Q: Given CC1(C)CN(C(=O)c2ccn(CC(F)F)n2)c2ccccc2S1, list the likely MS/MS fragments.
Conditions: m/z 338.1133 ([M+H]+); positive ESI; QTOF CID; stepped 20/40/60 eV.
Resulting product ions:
(95.0242,3.4) "C4H3N2O+"
(108.0322,2.8) "C5H4N2O+"
(139.0306,6.8) "C6H4FN2O+"
(159.0371,100.0) "C6H5F2N2O+"
(338.1142,19.7) "C16H18F2N3OS+"
